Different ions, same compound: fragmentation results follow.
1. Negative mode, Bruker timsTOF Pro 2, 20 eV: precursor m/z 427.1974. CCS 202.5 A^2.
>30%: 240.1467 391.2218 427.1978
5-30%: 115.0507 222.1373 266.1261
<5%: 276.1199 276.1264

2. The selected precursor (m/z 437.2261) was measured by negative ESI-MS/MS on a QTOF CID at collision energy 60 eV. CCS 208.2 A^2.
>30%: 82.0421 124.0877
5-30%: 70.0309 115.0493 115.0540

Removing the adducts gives 392.2280 from 427.1974 as [M+Cl]-; 392.2279 from 437.2261 as [M+HCOO]-.
Q: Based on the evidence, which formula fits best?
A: C17H28N8O3
Q: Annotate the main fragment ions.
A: from the [M+HCOO]- precursor, 124.0877 C6H10N3-, 82.0421 C3H4N3-, 70.0309 C3H4NO-
Q: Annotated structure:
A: CC(C)n1nccc1NC(=O)NCC(O)CNC(=O)Nc1ccnn1C(C)C
